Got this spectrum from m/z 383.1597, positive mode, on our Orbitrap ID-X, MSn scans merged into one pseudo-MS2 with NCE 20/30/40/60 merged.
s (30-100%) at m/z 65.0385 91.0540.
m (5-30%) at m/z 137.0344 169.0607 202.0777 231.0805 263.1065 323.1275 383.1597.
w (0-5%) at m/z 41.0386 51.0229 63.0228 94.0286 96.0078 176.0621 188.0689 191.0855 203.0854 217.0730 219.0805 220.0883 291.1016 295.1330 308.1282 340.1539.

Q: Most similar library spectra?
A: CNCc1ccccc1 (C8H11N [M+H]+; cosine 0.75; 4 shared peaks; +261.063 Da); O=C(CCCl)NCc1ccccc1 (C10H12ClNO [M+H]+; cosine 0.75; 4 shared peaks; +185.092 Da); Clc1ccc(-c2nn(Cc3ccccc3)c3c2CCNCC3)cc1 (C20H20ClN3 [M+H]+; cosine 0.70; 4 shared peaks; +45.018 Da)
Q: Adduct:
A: [M+H]+
Q: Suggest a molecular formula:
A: C21H22N2O5
Q: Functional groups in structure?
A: ester; methoxy; urea; benzene ring
Q: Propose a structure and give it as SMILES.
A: c1ccccc1COc1ccc(C2NC(=O)NC(C)=C2C(=O)OC)cc1OC
